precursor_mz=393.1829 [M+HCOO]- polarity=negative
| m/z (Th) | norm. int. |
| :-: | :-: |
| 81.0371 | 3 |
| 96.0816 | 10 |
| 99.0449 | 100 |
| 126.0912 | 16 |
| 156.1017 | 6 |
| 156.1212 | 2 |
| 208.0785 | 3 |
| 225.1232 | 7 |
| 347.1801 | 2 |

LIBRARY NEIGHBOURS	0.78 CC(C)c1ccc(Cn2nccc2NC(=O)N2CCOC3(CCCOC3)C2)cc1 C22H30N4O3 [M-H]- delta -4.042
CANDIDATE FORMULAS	C19H25FN2O3 (-0.6 ppm), C15H29F4O2P (+1.6 ppm), C14H28F4N2OS (-3.3 ppm), C19H25F5 (-8.5 ppm), C20H23F3N2 (+9.7 ppm); 40 CHNOPSFCl formulas within 10 ppm
FORMULA	C19H25FN2O3
PRECURSOR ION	C20H26FN2O5-
FRAGMENTS	126.0912 C7H12NO-, 99.0449 C5H7O2-, 96.0816 C6H10N-
RDBE	8
SMILES	CC1OCCC12CN(C(=O)NC1CC(c3cccc(F)c3)C1)CCO2
INSTRUMENT	Bruker timsTOF Pro 2
COLLISION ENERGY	40 eV
CCS	199.0
